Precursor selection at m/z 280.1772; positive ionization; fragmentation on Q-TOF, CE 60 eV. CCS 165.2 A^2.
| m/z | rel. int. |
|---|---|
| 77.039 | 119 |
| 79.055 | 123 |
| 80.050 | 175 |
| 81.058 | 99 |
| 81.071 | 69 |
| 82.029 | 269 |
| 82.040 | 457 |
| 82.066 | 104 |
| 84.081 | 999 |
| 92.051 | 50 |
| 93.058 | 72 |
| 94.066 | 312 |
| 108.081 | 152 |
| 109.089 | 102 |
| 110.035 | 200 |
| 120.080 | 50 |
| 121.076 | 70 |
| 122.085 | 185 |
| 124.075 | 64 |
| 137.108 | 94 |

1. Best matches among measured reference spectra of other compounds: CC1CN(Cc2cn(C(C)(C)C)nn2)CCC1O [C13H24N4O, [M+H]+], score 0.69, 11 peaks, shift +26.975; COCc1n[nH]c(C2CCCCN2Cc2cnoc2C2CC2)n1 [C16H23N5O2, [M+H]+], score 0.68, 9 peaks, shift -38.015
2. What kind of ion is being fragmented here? [M+H]+
3. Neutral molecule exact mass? 279.1695
4. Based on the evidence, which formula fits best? C13H21N5O2
5. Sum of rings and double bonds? 6
6. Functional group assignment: amide; piperidine
7. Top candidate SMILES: CCNC(=O)CC1CCCCN1C(=O)c1cnnn1C
8. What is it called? N-ethyl-2-[1-(1-methyl-1H-1,2,3-triazole-5-carbonyl)piperidin-2-yl]acetamide
